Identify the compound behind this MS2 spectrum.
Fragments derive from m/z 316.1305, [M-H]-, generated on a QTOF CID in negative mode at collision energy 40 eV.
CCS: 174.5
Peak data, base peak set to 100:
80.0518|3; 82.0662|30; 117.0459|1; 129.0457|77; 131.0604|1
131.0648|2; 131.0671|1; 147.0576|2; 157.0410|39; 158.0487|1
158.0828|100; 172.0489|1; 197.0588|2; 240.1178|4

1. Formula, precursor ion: C16H18N3O4-
2. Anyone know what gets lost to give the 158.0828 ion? C9H6N2O
3. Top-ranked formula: C16H19N3O4
4. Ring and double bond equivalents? 9
5. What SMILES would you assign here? COCC1(C(=O)O)CCCN1C(=O)Cc1c[nH]c2ncccc12
